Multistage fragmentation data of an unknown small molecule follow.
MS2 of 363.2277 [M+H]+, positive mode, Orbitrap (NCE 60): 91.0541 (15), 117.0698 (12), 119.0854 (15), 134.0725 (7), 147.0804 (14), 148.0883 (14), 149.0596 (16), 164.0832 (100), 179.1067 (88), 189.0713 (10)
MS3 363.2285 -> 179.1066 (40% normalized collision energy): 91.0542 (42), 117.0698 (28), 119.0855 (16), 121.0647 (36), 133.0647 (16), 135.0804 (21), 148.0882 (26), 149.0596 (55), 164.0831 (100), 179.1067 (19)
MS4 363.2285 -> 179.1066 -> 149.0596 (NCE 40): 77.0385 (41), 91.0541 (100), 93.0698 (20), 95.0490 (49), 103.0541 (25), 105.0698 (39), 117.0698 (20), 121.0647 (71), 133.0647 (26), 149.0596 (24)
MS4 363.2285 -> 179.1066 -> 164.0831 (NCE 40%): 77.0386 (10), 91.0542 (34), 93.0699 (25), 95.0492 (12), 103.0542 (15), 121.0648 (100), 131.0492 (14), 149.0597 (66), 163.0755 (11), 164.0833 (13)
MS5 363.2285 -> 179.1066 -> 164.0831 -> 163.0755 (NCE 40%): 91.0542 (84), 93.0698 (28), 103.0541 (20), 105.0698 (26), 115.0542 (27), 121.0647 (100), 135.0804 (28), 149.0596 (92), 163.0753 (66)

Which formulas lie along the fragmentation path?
C20H31N2O4+ -(C9H16N2O2)-> C11H15O2+ -(C2H6)-> C9H9O2+
C20H31N2O4+ -(C9H16N2O2)-> C11H15O2+ -(CH3)-> C10H12O2+ -(H)-> C10H11O2+
1. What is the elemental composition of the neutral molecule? C20H30N2O4
2. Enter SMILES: COc1cc(C)c(C(C)NC(=O)CN2CCOC3(CCC3)C2)cc1OC
3. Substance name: N-[1-(4,5-dimethoxy-2-methylphenyl)ethyl]-2-{5-oxa-8-azaspiro[3.5]nonan-8-yl}acetamide
